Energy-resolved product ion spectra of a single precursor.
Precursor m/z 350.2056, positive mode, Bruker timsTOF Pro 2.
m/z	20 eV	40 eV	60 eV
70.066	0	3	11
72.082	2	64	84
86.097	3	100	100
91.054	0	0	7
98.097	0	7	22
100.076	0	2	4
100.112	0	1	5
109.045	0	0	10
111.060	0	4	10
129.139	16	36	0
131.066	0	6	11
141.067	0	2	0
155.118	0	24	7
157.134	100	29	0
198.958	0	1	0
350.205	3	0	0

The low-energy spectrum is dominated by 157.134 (C8H17N2O+), the high-energy spectrum by 86.097 (C5H12N+).
Adduct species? [M+H]+
Label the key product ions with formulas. 157.134 C8H17N2O+; 155.118 C8H15N2O+; 131.066 C7H9F2+; 129.139 C7H17N2+; 111.060 C7H8F+; 109.045 C7H6F+; 98.097 C6H12N+; 86.097 C5H12N+
What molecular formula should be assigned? C16H26F3N3O2
Can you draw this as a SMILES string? CCCN1CCCN(C(=O)NC2CCCC(C(F)(F)F)C2)CC1=O
